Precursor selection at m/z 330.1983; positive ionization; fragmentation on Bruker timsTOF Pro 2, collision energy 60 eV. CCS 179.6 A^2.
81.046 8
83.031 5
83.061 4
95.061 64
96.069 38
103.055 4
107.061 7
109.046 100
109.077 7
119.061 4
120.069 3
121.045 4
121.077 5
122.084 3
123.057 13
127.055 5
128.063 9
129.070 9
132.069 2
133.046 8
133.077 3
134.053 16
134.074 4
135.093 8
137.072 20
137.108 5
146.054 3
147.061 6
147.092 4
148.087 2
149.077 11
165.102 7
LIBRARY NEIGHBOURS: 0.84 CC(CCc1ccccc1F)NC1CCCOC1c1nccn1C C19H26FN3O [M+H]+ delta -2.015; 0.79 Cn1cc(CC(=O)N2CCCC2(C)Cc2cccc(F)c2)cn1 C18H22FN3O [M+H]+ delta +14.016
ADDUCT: [M+H]+
NEUTRAL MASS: 329.1903
FORMULA: C19H24FN3O
FRAGMENTS: 137.072 C7H9N2O+; 134.053 C9H7F+; 123.057 C6H7N2O+; 109.046 C7H6F+; 96.069 C5H8N2+
SMILES: Cn1ccnc1C1OCCCC1NC1CC(c2ccc(F)cc2)C1
